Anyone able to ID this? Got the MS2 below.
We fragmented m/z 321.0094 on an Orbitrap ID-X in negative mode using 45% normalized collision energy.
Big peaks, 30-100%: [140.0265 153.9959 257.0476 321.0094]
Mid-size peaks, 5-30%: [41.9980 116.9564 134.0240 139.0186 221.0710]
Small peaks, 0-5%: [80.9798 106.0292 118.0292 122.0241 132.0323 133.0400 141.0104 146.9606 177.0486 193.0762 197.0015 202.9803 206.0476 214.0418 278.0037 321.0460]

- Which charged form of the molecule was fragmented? [M-H]-
- Write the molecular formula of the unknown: C14H11ClN2O3S
- Write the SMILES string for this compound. Cc1ccc(N2C(=O)Nc3ccccc3S2(=O)=O)cc1Cl
- Title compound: 2-(3-chloro-4-methylphenyl)-3,4-dihydro-2H-1lambda6,2,4-benzothiadiazine-1,1,3-trione
